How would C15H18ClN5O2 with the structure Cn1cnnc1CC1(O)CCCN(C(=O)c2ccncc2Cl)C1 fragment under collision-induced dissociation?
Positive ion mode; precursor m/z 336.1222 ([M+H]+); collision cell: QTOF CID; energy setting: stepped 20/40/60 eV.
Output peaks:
84.9844 [9]
111.9952 [31]
139.9901 [90]
150.1030 [6]
162.1030 [5]
235.0636 [21]
318.1121 [25]
336.1234 [100]
